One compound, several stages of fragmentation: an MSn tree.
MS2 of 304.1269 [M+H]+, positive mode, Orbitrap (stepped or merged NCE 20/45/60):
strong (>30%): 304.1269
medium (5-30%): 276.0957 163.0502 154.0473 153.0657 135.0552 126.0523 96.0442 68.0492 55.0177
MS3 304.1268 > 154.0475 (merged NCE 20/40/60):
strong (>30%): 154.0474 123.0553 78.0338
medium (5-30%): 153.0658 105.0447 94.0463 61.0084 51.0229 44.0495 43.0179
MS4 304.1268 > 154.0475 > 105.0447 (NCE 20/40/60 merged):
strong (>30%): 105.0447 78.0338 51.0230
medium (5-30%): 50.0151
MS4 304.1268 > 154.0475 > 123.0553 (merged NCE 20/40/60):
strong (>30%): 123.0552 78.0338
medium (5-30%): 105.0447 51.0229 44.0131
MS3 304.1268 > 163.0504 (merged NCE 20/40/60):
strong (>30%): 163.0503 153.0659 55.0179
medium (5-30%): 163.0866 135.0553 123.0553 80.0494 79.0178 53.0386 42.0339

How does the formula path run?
C13H17F3N3O2+ -(C8H10N2O)-> C5H7F3NO+
C13H17F3N3O2+ -(C5H10F3N)-> C8H7N2O2+
What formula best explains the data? C13H16F3N3O2. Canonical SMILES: C(N(C)C(=O)Cn1cnc(C2CCC2)cc1=O)C(F)(F)F.
